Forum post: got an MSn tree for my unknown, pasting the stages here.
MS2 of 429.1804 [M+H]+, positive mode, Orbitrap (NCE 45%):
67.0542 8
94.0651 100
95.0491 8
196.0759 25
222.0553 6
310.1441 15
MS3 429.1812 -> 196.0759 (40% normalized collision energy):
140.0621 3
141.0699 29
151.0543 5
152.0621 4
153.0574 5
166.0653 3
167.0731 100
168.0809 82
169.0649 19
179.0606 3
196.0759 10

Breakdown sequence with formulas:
C26H25N2O4+ -(C13H15NO3)-> C13H10NO+
FORMULA	C26H24N2O4
SMILES	O=C(Nc1ccccc1)Nc1ccc(-c2ccc(C(=O)C3CCCC3C(=O)O)cc2)cc1
